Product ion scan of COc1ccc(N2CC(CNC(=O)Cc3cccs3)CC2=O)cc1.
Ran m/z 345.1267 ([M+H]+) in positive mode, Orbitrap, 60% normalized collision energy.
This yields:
- S (30-100%): 97.0102 [C5H5S+]; 98.0595 [C5H8NO+]; 123.0674 [C7H9NO+]
- M (5-30%): 55.0539 [C4H7+]; 108.0439 [C6H6NO+]; 122.0595 [C7H8NO+]; 124.0752 [C7H10NO+]; 125.0051 [C6H5OS+]; 136.0752 [C8H10NO+]; 204.1018 [C12H14NO2+]
- W (0-5%): 174.0911 [C11H12NO+]; 221.1283 [C12H17N2O2+]
